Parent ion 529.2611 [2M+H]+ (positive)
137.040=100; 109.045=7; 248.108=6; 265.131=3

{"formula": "C14H17FN2O2", "fragments": "248.108 C14H15FNO2+; 137.040 C8H6FO+; 109.045 C7H6F+", "groups": "amide; benzene ring; pyrrolidine; aryl fluoride", "smiles": "Fc1cc(C)cc(C(=O)N2CC(C)C(C(N)=O)C2)c1", "name": "(3S,4S)-1-(3-fluoro-5-methylbenzoyl)-4-methylpyrrolidine-3-carboxamide", "instrument": "Bruker timsTOF Pro 2", "collision_energy": "60 eV", "ccs": "226.6"}
